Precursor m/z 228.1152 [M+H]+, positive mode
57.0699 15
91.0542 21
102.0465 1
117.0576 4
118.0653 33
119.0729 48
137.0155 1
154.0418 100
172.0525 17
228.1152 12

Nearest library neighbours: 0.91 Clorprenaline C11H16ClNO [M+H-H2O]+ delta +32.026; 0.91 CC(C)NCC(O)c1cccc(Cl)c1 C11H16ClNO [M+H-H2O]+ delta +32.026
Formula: C12H18ClNO
NEUTRAL_LOSSES: C4H8 (butene) to 172.0525
Motif-indicating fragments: 91.0542 = benzyl/tropylium; 57.0699 = butyl cation
Compound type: Benzene and substituted derivatives / Halobenzenes
Structural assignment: CC(C)(C)NCC(O)c1ccccc1Cl
MS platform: Orbitrap ID-X
Which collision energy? merged NCE 20/30/60
